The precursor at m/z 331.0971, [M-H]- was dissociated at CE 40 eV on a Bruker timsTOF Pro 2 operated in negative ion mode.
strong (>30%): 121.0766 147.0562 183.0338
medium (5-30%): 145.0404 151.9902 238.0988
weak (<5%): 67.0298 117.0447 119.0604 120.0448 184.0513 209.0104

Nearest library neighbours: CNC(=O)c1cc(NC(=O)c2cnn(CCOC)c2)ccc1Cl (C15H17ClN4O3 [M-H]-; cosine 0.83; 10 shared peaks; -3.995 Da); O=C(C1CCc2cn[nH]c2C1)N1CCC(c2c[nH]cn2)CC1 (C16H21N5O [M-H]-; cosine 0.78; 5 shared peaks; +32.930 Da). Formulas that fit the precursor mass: C16H17ClN4O2 (+1.1 ppm), C8H15F3N6O5 (-3.7 ppm), C12H25ClO6S (-5.0 ppm), C13H20F4O3S (-7.7 ppm); 82 CHNOPSFCl formulas within 10 ppm. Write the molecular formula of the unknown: C16H17ClN4O2. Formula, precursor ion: C16H16ClN4O2-. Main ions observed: 238.0988 C14H12N3O-, 183.0338 C8H8ClN2O-, 151.9902 C7H3ClNO-, 147.0562 C8H7N2O-, 121.0766 C7H9N2-. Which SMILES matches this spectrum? CNC(=O)c1cc(NC(=O)c2cnn(CC3CC3)c2)ccc1Cl. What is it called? N-[4-chloro-3-(methylcarbamoyl)phenyl]-1-(cyclopropylmethyl)-1H-pyrazole-4-carboxamide.
